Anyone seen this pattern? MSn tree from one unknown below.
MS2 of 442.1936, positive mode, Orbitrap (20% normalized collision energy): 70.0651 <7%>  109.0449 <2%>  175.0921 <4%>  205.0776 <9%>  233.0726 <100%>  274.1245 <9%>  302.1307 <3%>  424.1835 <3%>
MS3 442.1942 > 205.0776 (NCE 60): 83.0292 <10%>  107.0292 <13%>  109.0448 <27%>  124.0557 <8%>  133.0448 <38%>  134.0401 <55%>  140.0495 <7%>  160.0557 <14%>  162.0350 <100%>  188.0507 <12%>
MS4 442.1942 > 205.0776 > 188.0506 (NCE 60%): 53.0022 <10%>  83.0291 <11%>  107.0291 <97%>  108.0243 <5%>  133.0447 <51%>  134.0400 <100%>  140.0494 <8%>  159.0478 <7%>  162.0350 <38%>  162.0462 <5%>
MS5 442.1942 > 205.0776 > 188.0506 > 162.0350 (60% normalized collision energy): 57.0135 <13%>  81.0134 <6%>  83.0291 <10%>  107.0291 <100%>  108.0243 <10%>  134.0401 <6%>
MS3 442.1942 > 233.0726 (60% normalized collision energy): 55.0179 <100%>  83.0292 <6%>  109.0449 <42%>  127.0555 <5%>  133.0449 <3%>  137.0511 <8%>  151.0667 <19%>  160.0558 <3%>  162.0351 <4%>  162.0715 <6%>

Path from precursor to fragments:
C24H26F2N3O3+ -(C13H16FNO2)-> C11H10FN2O+ -(H3N)-> C11H7FNO+ -(C2H2)-> C9H5FNO+
C24H26F2N3O3+ -(C12H16FNO)-> C12H10FN2O2+
Ion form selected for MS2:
[M+H]+
Best-fit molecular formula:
C24H25F2N3O3
Top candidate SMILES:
Cc1cc(-c2noc(CCC(=O)N3CCCC3CC(O)c3ccc(F)cc3)n2)ccc1F
